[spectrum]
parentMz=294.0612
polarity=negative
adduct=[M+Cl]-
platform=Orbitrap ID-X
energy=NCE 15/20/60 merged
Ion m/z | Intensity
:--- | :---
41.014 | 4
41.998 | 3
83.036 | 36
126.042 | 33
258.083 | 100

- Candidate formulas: C8H13N5O5 (+0.5 ppm), C10H20Cl2FNO (+4.6 ppm), C9H9N9O (-4.7 ppm); 9 CHNOPSFCl formulas within 5 ppm
- MolecularFormula: C8H13N5O5
- Top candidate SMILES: Nc1nc(N)n(C2OC(CO)C(O)C2O)c(=O)n1
- Give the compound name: 6-Amino-5-azacytidine
